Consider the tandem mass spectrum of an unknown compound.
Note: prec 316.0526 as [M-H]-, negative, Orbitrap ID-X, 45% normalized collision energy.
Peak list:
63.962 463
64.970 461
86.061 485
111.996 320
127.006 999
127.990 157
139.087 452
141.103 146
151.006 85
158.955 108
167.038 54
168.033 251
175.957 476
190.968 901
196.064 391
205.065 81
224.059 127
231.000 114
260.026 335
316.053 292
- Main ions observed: 190.968 C5H4ClN2O2S-, 175.957 C5H3ClNO2S-, 86.061 C4H8NO-, 64.970 HO2S-, 63.962 O2S-
- Suggest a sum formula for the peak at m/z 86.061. C4H8NO-
- What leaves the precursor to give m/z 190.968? C7H11NO
- Determine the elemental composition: C12H16ClN3O3S
- Number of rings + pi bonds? 6
- Candidate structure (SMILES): CCC(=O)N1CCC(NS(=O)(=O)c2cncc(Cl)c2)C1
